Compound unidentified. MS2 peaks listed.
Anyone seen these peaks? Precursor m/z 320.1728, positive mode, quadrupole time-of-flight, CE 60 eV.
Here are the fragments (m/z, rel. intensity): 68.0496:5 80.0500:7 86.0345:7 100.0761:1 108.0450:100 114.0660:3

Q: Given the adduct [M+H]+, what is the neutral mass? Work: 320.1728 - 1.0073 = 319.1655 Da.
Mass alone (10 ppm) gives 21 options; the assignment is C15H21N5O3, error +3.4 ppm, RDBE 8.
Fragments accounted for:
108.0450 C6H6NO+, loss of C9H16N4O2
86.0345 C2H4N3O+, loss of C13H18N2O2
80.0500 C5H6N+, loss of C10H16N4O3
68.0496 C4H6N+, loss of C11H16N4O3
Candidate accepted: n1[nH]c(=O)n(CC)c1C1CC(OC)CN1C(=O)c1cc[nH]c1C, C15H21N5O3.
